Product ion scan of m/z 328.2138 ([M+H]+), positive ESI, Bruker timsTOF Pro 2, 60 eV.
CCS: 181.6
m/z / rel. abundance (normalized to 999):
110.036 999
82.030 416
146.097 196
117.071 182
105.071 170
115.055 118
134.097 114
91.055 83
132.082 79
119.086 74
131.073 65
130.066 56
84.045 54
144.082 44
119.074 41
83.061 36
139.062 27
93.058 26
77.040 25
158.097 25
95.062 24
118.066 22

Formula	C18H25N5O
Groups	amide, tertiary amine, benzene ring
Name	1-methyl-N-[3-methyl-2-(1,2,3,4-tetrahydroisoquinolin-2-yl)butyl]-1H-1,2,3-triazole-4-carboxamide
Smiles	CC(C)C(CNC(=O)c1cn(C)nn1)N1CCc2ccccc2C1
